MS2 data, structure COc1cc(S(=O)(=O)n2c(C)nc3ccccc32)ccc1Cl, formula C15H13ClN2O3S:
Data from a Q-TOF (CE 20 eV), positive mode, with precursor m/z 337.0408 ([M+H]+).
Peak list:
#m/z (Th)	rel. int.
141.0110	0.08
157.0060	0.10
169.0172	0.04
204.9727	1.00
337.0414	0.53
